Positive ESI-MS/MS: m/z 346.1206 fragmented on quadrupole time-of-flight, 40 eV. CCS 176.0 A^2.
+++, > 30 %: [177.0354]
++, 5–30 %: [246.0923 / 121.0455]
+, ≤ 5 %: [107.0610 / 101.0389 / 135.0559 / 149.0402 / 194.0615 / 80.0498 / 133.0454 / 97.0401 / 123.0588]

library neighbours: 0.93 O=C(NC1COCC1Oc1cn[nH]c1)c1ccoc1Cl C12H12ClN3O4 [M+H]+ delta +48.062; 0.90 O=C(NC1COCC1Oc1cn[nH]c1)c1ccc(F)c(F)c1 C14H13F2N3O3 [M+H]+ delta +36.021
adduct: [M+H]+
candidate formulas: C17H16FN3O4 (+2.4 ppm), C9H17F6N3O4 (+2.9 ppm), C8H15F4N9S (+7.5 ppm); 75 CHNOPSFCl formulas within 10 ppm
formula: C17H16FN3O4
fragments: 246.0923 C14H13FNO2+, 177.0354 C10H6FO2+, 121.0455 C8H6F+, 101.0389 C8H5+
smiles: Cc1c(C(=O)NC2COCC2Oc2cn[nH]c2)oc2ccc(F)cc12
